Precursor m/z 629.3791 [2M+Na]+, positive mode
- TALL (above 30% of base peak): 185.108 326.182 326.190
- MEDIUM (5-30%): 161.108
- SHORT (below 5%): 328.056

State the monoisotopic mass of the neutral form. 303.1947
Elemental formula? C17H25N3O2
Major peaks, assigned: 185.108 C12H13N2+, 161.108 C10H13N2+
Proposed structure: c1cccc2c1CN(C(=O)NC1CCC(O)CC1)CCN2C
MS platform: Bruker timsTOF Pro 2
Which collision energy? 60 eV
Collision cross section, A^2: 244.4
